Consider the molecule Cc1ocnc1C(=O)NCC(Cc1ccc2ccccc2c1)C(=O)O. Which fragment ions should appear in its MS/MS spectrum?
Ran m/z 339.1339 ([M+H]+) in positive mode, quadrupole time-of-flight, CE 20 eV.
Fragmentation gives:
Product m/z           I         ion
-----------------------------------
    321.123           9 C19H17N2O3+
    195.081         100    C14H11O+
    139.051           3   C6H7N2O2+
    127.051          15   C5H7N2O2+
    110.025           7    C5H4NO2+
CCS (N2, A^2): 172.5
